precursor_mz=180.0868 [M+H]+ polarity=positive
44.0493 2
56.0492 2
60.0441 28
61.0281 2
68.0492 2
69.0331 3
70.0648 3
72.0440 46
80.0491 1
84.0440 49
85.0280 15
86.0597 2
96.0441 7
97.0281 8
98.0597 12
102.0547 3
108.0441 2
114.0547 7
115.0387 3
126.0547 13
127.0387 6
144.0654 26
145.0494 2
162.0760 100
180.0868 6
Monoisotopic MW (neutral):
179.0794
Formula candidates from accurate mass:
C6H13NO5 (+0.8 ppm), C7H17NS2 (-4.0 ppm)
Formula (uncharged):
C6H13NO5
Major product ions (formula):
162.0760 C6H12NO4+; 84.0440 C4H6NO+; 72.0440 C3H6NO+
Mass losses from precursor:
H2O (water) to 162.0760
Which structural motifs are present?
aldehyde, alcohol, primary amine
SMILES:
NC(C=O)C(O)C(O)C(O)CO
What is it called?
2-Amino-2-deoxymannose
Found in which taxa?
Escherichia coli
Instrument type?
Orbitrap ID-X
Energy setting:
20% (normalized)
